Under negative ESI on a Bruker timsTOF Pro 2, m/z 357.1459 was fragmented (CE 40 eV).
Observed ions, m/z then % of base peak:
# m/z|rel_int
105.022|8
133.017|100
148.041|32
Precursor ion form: [M-H]-
Which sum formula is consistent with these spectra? C19H22N2O5
Fragment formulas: 148.041 C8H6NO2-; 133.017 C7H3NO2-; 105.022 C6H3NO-
What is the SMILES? C(Oc1ccc(C#N)cc1OC)C(=O)N1C(C(=O)O)CC2CCCCC21
Name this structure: 1-[2-(4-cyano-2-methoxyphenoxy)acetyl]-octahydro-1H-indole-2-carboxylic acid
